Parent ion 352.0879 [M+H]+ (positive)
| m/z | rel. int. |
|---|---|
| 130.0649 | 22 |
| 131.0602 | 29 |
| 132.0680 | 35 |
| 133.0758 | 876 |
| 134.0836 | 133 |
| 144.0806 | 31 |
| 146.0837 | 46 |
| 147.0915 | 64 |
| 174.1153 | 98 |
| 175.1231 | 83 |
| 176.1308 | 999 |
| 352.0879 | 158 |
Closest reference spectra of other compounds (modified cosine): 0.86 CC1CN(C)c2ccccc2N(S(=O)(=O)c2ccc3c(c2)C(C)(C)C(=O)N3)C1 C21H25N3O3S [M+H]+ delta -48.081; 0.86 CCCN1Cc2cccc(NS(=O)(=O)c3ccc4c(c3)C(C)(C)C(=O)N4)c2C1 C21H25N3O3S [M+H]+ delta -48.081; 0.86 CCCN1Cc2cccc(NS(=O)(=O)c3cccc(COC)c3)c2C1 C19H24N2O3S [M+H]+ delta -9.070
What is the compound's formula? C16H18ClN3O2S
Notes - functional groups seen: aniline nitrogen, sulfonamide, benzene ring, pyridine, aryl chloride
Structure, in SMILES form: n1cc(Cl)cc(S(=O)(=O)N2CC(C)CN(C)c3ccccc32)c1
Instrument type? Orbitrap ID-X
Collision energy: stepped or merged NCE 15/20/30/60
